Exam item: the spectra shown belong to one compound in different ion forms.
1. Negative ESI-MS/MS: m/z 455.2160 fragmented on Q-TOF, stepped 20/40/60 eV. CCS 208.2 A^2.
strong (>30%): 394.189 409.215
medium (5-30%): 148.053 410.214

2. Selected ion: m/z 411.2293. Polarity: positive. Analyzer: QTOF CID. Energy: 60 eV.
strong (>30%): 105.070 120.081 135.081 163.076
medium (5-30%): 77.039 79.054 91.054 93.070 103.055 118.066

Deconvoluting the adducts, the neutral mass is 410.2178 from 455.2160 as [M+HCOO]-, 410.2220 from 411.2293 as [M+H]+.
1. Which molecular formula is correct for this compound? C24H30N2O4
2. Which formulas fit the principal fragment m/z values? from the [M+H]+ precursor, 163.076 C10H11O2+, 135.081 C9H11O+, 120.081 C8H10N+, 105.070 C8H9+, 93.070 C7H9+
3. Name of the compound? N-({2-[(4-hydroxypiperidin-1-yl)methyl]phenyl}methyl)-6-methoxy-3,4-dihydro-2H-1-benzopyran-3-carboxamide
4. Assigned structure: COc1ccc2c(c1)CC(C(=O)NCc1ccccc1CN1CCC(O)CC1)CO2
